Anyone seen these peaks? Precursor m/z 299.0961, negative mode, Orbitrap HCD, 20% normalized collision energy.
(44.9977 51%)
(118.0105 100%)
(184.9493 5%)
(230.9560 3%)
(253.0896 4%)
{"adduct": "[M+HCOO]-", "neutral_mass": "254.0979", "candidate_formulas": "C11H12F2N4O (-0.1 ppm), C13H18O3S (+0.9 ppm), C11H20F2S2 (+1.8 ppm); 10 CHNOPSFCl formulas within 5 ppm", "formula": "C11H12F2N4O", "fragments": "253.0896 C11H11F2N4O-; 118.0105 C4H2F2NO-", "smiles": "CCc1cc(NCc2cc(C(F)F)on2)ncn1"}
